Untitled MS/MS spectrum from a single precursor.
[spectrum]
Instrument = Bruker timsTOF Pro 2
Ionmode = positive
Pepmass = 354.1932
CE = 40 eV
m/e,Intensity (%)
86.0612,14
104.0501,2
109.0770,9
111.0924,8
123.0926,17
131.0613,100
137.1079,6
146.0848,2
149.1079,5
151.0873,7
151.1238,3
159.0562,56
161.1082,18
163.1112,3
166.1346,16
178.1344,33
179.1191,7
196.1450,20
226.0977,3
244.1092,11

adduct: [M+H]+
formula: C19H23N5O2
smiles: c1(CC(=O)NC2CCOC2c2c(C)nn(C)c2C)n[nH]c2ccccc12
name: 2-(1H-indazol-3-yl)-N-[(2R,3S)-2-(1,3,5-trimethyl-1H-pyrazol-4-yl)oxolan-3-yl]acetamide
